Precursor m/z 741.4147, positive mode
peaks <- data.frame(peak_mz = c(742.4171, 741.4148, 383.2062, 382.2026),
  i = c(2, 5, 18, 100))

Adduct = [2M+Na]+
Formula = C19H26FN5O
Instrument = Bruker timsTOF Pro 2
Collision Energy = 20 eV
Ccs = 256.3
